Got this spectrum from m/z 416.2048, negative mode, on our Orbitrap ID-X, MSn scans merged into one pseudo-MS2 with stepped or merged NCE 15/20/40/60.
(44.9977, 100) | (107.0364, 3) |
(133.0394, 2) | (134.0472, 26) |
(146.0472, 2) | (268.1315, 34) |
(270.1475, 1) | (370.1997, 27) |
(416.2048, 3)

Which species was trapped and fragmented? [M+HCOO]-. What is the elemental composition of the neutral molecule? C18H25N7O2. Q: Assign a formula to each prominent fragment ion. 370.1997 C18H24N7O2-; 268.1315 C13H14N7-; 134.0472 C5H4N5-. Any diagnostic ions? 134.0472 = deprotonated adenine. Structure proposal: CC(CO)(CO)Cn1cnc2c(N3CCCC(c4ccn[nH]4)C3)ncnc21.
